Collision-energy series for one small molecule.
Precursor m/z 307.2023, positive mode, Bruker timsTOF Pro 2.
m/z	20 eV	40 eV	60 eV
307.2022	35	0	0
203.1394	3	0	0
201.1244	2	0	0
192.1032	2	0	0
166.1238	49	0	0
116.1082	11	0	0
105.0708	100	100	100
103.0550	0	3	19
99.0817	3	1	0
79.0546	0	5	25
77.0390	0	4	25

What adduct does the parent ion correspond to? [M+H]+. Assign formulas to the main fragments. 166.1238 C10H16NO+, 116.1082 C6H14NO+, 105.0708 C8H9+, 103.0550 C8H7+, 79.0546 C6H7+, 77.0390 C6H5+. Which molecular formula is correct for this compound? C17H26N2O3. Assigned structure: Cc1ccc(CN(CCO)C(=O)NC(C)C2CCOC2)cc1. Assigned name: 1-(2-hydroxyethyl)-1-[(4-methylphenyl)methyl]-3-[1-(oxolan-3-yl)ethyl]urea.
